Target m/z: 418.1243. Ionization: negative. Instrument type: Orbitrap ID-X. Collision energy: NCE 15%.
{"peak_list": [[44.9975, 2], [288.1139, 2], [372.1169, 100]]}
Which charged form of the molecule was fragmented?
[M+HCOO]-
Assigned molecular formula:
C19H20FN3O2S
Sum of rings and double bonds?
11
Which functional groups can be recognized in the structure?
amide; urea; benzene ring; piperidine; pyrrolidine; thiophene; aryl fluoride
Canonical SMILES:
O=C(NC1CC2CC1N(C(=O)NCc1cccc(F)c1)C2)c1cccs1
Which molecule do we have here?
N-[(3-FLUOROPHENYL)METHYL]-6-(THIOPHENE-2-AMIDO)-2-AZABICYCLO[2.2.1]HEPTANE-2-CARBOXAMIDE
